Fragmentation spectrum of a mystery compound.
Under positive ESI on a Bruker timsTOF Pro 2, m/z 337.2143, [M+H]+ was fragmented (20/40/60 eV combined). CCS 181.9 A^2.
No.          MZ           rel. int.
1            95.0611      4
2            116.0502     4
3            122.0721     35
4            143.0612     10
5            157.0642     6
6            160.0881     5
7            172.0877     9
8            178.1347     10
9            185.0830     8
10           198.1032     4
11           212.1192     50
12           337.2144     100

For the [M+H]+ case the neutral comes to 337.2143 - 1.0073 = 336.2070 Da.
10 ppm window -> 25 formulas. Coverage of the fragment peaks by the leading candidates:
C16H25FN6O -1.1 ppm, 57%
C19H24N6 +2.3 ppm, 100%
C16H28N6S -7.7 ppm, 57%
Top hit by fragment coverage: C19H24N6 [+2.3 ppm, RDBE 11]
Proposed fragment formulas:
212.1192 C13H14N3+, loss of C6H11N3
178.1347 C10H16N3+, loss of C9H9N3
172.0877 C10H10N3+, loss of C9H15N3
143.0612 C9H7N2+, loss of C10H18N4
122.0721 C6H8N3+, loss of C13H17N3
Substructure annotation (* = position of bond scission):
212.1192 *C1CCCN1c1ncnc2c(C)cccc12
178.1347 *CCCC(*)c1nncn1CC(C)C
172.0877 *CN(*)c1ncnc2c(C)cccc12
143.0612 *c1ncnc2c(C)cccc12
Verdict: Cc1cccc2c(N3CCCC3c3nncn3CC(C)C)ncnc12 (formula C19H24N6).
